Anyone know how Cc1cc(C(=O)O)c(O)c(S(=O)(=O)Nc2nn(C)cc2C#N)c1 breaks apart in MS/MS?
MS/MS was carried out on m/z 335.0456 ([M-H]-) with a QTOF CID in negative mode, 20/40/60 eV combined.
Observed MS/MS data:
Major (above 30% of base peak): 291.056 [C12H11N4O3S-], 335.046 [C13H11N4O5S-]
Moderate (5-30%): 106.036, 107.051 [C7H7O-], 119.036 [C5H3N4-], 120.044, 122.037, 150.032, 151.040 [C8H7O3-], 184.006 [C7H6NO3S-]
Minor (below 5%): 90.010 [C4N3-], 92.026 [C4H2N3-], 166.027, 171.012 [C7H7O3S-], 201.009, 213.994
